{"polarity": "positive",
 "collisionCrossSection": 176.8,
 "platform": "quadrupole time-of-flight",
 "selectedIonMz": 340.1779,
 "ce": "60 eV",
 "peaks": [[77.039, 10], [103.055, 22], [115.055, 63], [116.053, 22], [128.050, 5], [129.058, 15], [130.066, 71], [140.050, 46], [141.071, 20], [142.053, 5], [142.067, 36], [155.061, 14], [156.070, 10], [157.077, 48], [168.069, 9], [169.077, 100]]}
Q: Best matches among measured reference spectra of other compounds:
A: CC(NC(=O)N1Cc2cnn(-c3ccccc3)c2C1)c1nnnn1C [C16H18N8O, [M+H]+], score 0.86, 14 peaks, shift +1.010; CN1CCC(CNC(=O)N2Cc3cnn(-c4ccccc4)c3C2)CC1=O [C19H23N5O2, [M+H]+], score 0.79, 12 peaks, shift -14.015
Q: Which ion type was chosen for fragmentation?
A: [M+H]+
Q: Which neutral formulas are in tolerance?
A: C18H21N5O2 (+3.2 ppm), C10H26ClN9S (-4.2 ppm), C13H22ClN9 (+5.8 ppm), C17H25NO6 (+7.2 ppm); 31 CHNOPSFCl formulas within 10 ppm
Q: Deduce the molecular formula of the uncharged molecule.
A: C18H21N5O2
Q: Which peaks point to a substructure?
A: 77.039 = phenyl
Q: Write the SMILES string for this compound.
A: N#CCCn1cc(CN2CCOC(C(N)=O)C2)c(-c2ccccc2)n1
